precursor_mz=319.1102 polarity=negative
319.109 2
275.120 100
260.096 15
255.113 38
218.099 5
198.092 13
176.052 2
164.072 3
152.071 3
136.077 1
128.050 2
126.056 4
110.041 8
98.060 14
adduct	[M-H]-
neutral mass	320.1172
formula	C16H17FN2O4
fragments	275.120 C15H16FN2O2-, 260.096 C14H13FN2O2-, 255.113 C15H15N2O2-, 110.041 C6H5FN-, 98.060 C5H8NO-
rdbe	9
smiles	CN(C(=O)C1(C(=O)O)CC1)C1CCN(c2ccccc2F)C1=O
instrument	Bruker timsTOF Pro 2
collision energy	20 eV
ccs	188.8
